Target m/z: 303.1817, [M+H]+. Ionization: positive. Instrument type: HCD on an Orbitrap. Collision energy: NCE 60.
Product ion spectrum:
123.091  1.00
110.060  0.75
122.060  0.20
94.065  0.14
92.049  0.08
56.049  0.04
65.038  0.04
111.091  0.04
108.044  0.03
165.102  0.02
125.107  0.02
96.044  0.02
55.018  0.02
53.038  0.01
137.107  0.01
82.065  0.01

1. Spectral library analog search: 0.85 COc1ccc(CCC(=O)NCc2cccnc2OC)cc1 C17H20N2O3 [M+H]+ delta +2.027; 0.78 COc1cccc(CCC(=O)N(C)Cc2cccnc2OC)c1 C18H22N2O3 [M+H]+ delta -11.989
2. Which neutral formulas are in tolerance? C16H22N4O2 (+0.5 ppm), C16H30OS2 (+2.0 ppm), C13H26ClF3N2 (+2.5 ppm), C11H25F3N4S (-2.6 ppm), C11H22F4N4O (+4.8 ppm); 11 CHNOPSFCl formulas within 5 ppm
3. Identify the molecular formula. C16H22N4O2
4. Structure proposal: O(C)c1ncccc1CNC(=O)CCc1c(C)nn(C)c1C
5. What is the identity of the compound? N-[(2-METHOXYPYRIDIN-3-YL)METHYL]-3-(1,3,5-TRIMETHYL-1H-PYRAZOL-4-YL)PROPANAMIDE
